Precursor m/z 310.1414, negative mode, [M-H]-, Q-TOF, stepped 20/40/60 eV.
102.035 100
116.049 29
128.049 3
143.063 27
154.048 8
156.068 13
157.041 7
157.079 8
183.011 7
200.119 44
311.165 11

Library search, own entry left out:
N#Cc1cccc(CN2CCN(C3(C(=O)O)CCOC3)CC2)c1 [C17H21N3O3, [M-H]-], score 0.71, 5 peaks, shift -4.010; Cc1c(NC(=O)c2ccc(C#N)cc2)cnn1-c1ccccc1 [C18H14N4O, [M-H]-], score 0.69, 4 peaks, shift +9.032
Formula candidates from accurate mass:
C10H17F4N7 (+1.7 ppm), C7H18F5N7O (-2.0 ppm), C15H17N7O (-2.5 ppm); 28 CHNOPSFCl formulas within 10 ppm
Provide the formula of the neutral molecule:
C15H17N7O
Can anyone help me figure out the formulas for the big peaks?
200.119 C12H14N3-, 156.068 C10H8N2-, 143.063 C9H7N2-, 116.049 C8H6N-, 102.035 C7H4N-
m/z 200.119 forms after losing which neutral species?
C3H2N4O
Q: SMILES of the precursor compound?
N#Cc1ccc(CN2CCN(C(=O)Cn3cnnn3)CC2)cc1
